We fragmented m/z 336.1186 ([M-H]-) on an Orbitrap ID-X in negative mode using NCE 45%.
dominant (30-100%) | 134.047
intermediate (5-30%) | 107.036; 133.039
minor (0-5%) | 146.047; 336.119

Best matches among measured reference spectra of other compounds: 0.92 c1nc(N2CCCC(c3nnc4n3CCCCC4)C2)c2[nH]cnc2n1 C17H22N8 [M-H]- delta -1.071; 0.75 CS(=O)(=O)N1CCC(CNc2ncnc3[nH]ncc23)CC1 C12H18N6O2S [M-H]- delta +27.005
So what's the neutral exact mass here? 337.1263
Which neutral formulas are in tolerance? C14H14F3N7 (-1.2 ppm), C11H21ClFN7S (+2.1 ppm), C24H16FN (-2.4 ppm); 30 CHNOPSFCl formulas within 5 ppm
Neutral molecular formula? C14H14F3N7
Molecular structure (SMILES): c12[nH]cnc1ncnc2NCc1nc(C(F)(F)F)n2c1CCCC2
Putative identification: N-{[3-(trifluoromethyl)-5H,6H,7H,8H-imidazo[1,5-a]pyridin-1-yl]methyl}-7H-purin-6-amine
